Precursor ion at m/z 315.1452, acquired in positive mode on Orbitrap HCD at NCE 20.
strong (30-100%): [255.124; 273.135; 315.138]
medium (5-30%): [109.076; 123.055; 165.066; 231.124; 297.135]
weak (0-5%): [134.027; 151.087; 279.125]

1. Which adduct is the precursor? [M+H]+
2. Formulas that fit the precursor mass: C16H18N4O3 (+0.1 ppm), C12H22F3N2O2P (+2.6 ppm), C11H18F4N4O2 (+4.2 ppm); 19 CHNOPSFCl formulas within 5 ppm
3. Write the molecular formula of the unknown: C16H18N4O3
4. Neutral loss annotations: H2O (water) to 297.135; C2H2O (ketene) to 273.135
5. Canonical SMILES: CC(=O)Nc1ccc(Oc2ccc(NC(C)=O)c(N)c2)cc1N
6. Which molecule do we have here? N-{4-[4-(acetylamino)-3-aminophenoxy]-2-aminophenyl}acetamide
